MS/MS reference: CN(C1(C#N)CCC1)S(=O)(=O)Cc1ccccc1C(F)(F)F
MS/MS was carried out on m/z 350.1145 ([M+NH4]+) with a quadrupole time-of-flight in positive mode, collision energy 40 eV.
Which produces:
84.0809	19	C5H10N+
109.0457	3
153.0517	3
159.0425	100	C8H6F3+
173.0582	3
214.0844	11
242.1162	23
CCS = 173.2
